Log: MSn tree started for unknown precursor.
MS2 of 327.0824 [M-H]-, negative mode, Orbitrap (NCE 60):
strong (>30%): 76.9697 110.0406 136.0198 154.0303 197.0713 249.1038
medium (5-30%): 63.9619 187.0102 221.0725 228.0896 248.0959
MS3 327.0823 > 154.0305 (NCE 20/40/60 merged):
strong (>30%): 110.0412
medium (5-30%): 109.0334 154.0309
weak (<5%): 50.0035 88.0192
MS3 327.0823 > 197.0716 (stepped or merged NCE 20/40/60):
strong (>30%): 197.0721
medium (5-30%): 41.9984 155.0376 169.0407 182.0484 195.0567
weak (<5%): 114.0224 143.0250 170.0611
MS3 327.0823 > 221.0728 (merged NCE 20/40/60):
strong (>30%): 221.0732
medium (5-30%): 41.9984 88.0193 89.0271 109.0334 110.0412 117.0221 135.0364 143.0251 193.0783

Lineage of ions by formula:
C14H16FN2O4S- -(C2H7FO3S)-> C12H9N2O-
C14H16FN2O4S- -(C3H6O2S)-> C11H10FN2O2-
formula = C14H17FN2O4S
smiles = CS(=O)(=O)Nc1cc(C(=O)N2CCOCC23CC3)ccc1F
name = N-(2-fluoro-5-{7-oxa-4-azaspiro[2.5]octane-4-carbonyl}phenyl)methanesulfonamide
